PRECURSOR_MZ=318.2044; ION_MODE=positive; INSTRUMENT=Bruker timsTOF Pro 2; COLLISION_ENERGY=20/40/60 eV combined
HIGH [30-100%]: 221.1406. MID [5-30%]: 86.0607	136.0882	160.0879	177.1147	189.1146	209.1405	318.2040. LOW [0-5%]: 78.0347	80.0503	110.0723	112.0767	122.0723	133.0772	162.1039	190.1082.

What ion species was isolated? [M+H]+. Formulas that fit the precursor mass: C17H26F3NO (+1.5 ppm), C15H23N7O (+2.3 ppm), C17H29F2NS (-5.5 ppm), C17H32ClNS (+8.6 ppm); 16 CHNOPSFCl formulas within 10 ppm. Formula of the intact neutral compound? C15H23N7O. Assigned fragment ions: 221.1406 C11H17N4O+, 209.1405 C10H17N4O+, 136.0882 C7H10N3+. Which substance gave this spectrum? 3-cyclopropyl-5-[(2S,4R)-1-[(1-ethyl-1H-1,2,4-triazol-5-yl)methyl]-4-methoxypyrrolidin-2-yl]-1H-1,2,4-triazole. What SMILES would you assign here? c1nc(CN2CC(OC)CC2c2nc(C3CC3)n[nH]2)n(CC)n1.
